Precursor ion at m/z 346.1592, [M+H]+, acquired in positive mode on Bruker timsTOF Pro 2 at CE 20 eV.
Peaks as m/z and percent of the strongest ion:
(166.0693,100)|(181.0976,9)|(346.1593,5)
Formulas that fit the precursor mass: C9H24ClN7O5 (-2.4 ppm), C18H23N3O2S (+2.4 ppm), C10H19F4N7O2 (-5.0 ppm), C15H19N7O3 (-8.7 ppm); 58 CHNOPSFCl formulas within 10 ppm. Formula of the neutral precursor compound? C18H23N3O2S. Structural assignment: CCN(Cc1nc2c(s1)CC(C)CC2)C(=O)c1cccc(OC)n1.
